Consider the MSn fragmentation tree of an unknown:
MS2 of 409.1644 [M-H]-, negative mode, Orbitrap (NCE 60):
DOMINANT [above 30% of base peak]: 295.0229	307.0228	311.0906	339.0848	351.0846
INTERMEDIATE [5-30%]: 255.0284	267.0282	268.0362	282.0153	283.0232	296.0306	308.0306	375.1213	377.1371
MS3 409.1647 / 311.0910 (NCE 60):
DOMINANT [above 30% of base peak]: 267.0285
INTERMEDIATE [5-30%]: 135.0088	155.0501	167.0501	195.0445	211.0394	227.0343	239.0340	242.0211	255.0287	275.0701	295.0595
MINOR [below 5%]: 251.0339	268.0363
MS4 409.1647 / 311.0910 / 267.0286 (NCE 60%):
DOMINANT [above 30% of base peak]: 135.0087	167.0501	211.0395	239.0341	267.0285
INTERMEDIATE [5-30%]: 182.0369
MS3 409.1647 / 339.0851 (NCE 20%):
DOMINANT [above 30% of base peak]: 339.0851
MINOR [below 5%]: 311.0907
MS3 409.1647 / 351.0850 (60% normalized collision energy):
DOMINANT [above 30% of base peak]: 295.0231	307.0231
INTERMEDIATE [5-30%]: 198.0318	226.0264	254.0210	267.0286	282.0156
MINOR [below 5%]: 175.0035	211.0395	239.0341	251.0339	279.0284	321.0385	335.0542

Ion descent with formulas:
C24H25O6-, minus C6H10O gives C18H15O5-, minus C3H8 gives C15H7O5-
C24H25O6-, minus C5H10 gives C19H15O6-
C24H25O6-, minus C4H10 gives C20H15O6-
FORMULA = C24H26O6
NP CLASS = Shikimates and Phenylpropanoids / Xanthones
SMILES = COc1c(O)cc2c(=O)c3c(O)cc(O)c(CC=C(C)C)c3oc2c1CC=C(C)C
NAME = Cratoxyarborenone E
MAIN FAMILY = Hypericaceae
